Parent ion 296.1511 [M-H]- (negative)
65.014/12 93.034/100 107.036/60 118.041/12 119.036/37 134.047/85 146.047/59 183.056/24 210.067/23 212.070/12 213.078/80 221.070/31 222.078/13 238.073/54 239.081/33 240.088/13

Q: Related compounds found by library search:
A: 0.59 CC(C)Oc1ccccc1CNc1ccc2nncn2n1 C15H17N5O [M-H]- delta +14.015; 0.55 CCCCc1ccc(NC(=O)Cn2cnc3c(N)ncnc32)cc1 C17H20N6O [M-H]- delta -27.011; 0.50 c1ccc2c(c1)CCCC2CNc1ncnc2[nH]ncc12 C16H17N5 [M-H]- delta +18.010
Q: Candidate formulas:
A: C8H23N7O3S (+0.2 ppm), C16H27NS2 (-0.4 ppm), C16H19N5O (-2.0 ppm), C15H23NO5 (+2.5 ppm), C13H25F2NO2S (+3.3 ppm); 9 CHNOPSFCl formulas within 5 ppm
Q: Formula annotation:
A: C16H19N5O
Q: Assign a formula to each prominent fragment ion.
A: 146.047 C6H4N5-, 134.047 C5H4N5-, 93.034 C6H5O-
Q: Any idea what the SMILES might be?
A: n1cnc2c(c1N)c(Cc1ccccc1O)nn2C(C)(C)C
Q: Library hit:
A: 2OH-BNPP1
Q: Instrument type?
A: Orbitrap ID-X
Q: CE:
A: NCE 60%
